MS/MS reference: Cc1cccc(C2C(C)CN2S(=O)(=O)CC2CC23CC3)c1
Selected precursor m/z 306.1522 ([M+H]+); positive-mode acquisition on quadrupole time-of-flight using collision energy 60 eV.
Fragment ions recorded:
77.0392|26 (C6H5+);
79.0555|22 (C6H7+);
91.0555|17 (C7H7+);
103.0552|17 (C8H7+);
105.0704|100 (C8H9+);
115.0549|40 (C9H7+);
128.0628|27 (C10H8+);
129.0710|37 (C10H9+);
130.0792|22 (C10H10+);
131.0730|19 (C9H9N+);
142.0778|39 (C11H10+);
165.0709|18
CCS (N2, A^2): 258.0
